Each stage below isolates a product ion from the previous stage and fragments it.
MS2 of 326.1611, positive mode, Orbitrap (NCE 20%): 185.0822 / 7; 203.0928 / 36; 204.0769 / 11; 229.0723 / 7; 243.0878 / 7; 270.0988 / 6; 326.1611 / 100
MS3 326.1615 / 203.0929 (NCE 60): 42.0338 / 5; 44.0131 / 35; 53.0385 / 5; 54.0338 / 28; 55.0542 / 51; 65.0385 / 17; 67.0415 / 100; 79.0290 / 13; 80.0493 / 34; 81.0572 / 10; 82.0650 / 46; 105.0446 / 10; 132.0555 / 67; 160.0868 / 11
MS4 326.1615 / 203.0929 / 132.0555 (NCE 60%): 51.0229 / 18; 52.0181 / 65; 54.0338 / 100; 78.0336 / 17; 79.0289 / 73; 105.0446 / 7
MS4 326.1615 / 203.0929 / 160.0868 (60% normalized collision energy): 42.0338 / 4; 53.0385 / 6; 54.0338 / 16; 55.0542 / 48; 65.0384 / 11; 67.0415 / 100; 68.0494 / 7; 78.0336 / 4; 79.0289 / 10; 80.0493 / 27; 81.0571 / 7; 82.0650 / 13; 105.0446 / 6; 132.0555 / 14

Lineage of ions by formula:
C17H20N5O2+, minus C7H9NO gives C10H11N4O+, minus C3H5NO gives C7H6N3+
C17H20N5O2+, minus C7H9NO gives C10H11N4O+, minus CHNO gives C9H10N3+
{"adduct": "[M+H]+", "formula": "C17H19N5O2", "smiles": "CC(C)(C)c1cc(NC(=O)c2ccc3nc(C4CC4)cn3n2)on1"}
